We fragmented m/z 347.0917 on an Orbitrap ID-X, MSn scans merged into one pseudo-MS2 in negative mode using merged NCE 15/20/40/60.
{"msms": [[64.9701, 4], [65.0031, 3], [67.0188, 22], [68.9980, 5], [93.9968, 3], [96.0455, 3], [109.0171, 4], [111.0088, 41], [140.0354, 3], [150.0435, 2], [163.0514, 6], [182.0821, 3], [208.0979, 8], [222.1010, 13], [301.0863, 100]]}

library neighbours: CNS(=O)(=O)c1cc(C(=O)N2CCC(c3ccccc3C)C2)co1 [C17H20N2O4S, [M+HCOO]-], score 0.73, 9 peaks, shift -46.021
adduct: [M+HCOO]-
formula: C12H18N2O5S
fragments: 301.0863 C12H17N2O5S-, 208.0979 C11H14NO3-, 67.0188 C4H3O-
smiles: CCC1COCCN1C(=O)c1coc(S(=O)(=O)NC)c1
